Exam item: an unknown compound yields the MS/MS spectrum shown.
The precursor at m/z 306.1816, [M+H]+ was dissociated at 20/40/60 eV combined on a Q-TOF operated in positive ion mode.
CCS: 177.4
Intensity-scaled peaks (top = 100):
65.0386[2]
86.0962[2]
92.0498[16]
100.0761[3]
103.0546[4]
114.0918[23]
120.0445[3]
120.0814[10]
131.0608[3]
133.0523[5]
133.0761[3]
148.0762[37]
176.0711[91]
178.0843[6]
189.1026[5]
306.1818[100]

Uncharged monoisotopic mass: 305.1739. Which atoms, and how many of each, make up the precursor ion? C16H24N3O3+. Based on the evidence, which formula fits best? C16H23N3O3. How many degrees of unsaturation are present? 7. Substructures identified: amide, tertiary amine, benzene ring, morpholine. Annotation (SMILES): CCC(=O)Nc1cccc(C(=O)NCC2CN(C)CCO2)c1.
